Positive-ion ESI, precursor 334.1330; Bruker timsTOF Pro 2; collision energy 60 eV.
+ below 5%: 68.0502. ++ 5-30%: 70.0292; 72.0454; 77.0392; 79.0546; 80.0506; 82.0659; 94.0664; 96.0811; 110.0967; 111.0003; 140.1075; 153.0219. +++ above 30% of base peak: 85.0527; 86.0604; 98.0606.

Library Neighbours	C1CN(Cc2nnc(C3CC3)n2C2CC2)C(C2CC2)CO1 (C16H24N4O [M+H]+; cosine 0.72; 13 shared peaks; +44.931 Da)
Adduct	[M+H]+
Formula	C17H20ClN3O2
Groups	tertiary amine, benzene ring, morpholine, aryl chloride
Smiles	Clc1cccc(-c2noc(CCN3CCOCC3C3CC3)n2)c1
